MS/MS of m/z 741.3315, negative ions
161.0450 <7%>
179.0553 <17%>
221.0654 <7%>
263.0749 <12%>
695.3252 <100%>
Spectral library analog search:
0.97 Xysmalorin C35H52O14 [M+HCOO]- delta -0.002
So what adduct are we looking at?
[M+HCOO]-
Molecular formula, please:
C35H52O14
In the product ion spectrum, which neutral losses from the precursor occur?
CH2O2 (formic acid from the adduct) to 695.3252
Class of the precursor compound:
Steroids and steroid derivatives / Steroidal glycosides
Tentative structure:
CC12CCC(OC3OC(CO)C(O)C(OC4OC(CO)C(O)C(O)C4O)C3O)CC1=CCC1C2CCC2(C)C(=C3COC(=O)C3)CCC12O
Which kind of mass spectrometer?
Orbitrap ID-X
Energy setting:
15% (normalized)
